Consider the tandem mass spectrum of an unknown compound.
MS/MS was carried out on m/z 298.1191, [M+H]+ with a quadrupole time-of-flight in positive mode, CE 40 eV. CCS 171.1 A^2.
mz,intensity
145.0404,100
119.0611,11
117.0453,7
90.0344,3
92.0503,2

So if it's [M+H]+, the molecule itself is 298.1191 - 1.0073 = 297.1118 Da.
Mass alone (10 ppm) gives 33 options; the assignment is C16H15N3O3, error +1.6 ppm, RDBE 11.
Observed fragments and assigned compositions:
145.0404 C8H5N2O+, loss of C8H11NO2
119.0611 C7H7N2+, loss of C9H9NO3
117.0453 C7H5N2+, loss of C9H11NO3
90.0344 C6H4N+, loss of C10H12N2O3
Give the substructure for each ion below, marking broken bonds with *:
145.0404 *C(=O)c1cnn2ccccc12
119.0611 *c1cnn2ccccc12
117.0453 *c1cnn2ccccc12
Conclusion: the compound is COc1cc(NC(=O)c2cnn3ccccc23)cc(OC)c1, formula C16H15N3O3.
